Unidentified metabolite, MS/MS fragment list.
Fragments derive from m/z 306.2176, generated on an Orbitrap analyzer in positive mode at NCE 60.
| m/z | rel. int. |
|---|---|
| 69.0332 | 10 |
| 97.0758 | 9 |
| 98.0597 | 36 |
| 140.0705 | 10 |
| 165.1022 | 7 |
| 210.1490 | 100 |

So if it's [M+H]+, the molecule itself is 306.2176 - 1.0073 = 305.2103 Da.
Filtering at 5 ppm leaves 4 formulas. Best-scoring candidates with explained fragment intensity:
C17H27N3O2 0.0 ppm, 100%
C10H27N9S -2.3 ppm, 63%
C12H28ClN7 +2.8 ppm, 68%
The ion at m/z 98.0597 discriminates the candidates: C17H27N3O2 gives C5H8NO+, while C12H28ClN7 offers no subformula.
Fragment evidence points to C17H27N3O2; deviation 0.0 ppm, 6 rings plus double bonds.
Identify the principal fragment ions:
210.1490 C12H20NO2+, loss of C5H8N2
165.1022 C9H13N2O+, loss of C8H15NO
140.0705 C7H10NO2+, loss of C10H18N2
98.0597 C5H8NO+, loss of C12H20N2O
97.0758 C5H9N2+, loss of C12H19NO2
69.0332 C4H5O+, loss of C13H23N3O
For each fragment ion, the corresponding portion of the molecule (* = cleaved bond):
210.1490 *CCCC(=O)N1CCC2(CCCO2)CC1
165.1022 *C(=O)CCCn1nc(C)cc1C
97.0758 *n1nc(C)cc1C
Formula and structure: C17H27N3O2; Cc1cc(C)n(CCCC(=O)N2CCC3(CCCO3)CC2)n1
